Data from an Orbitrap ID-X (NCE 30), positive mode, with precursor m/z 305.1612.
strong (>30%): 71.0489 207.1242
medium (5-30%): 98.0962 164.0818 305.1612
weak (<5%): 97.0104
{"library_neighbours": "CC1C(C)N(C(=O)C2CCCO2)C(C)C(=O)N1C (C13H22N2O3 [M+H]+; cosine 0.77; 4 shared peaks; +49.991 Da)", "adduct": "[M+H]+", "candidate_formulas": "C15H20N4O3 (+1.3 ppm), C13H22F2N4S (+2.0 ppm), C12H21FN4O4 (-2.5 ppm), C15H28O2S2 (+2.8 ppm), C13H25N2O4P (-4.2 ppm); 12 CHNOPSFCl formulas within 5 ppm", "formula": "C15H20N4O3", "precursor_ion": "C15H21N4O3+", "smiles": "Cc1cncc(C(=O)N2CCN(C(=O)C3CCCO3)CC2)n1"}
